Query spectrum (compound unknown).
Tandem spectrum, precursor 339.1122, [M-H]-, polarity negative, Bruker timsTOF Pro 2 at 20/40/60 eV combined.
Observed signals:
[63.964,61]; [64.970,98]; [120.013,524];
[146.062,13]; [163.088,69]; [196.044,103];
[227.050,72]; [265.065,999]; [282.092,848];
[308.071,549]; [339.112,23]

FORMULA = C14H20N4O4S
SMILES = C=CCNS(=O)(=O)c1cccc(C(=O)NCCNC(=O)NC)c1
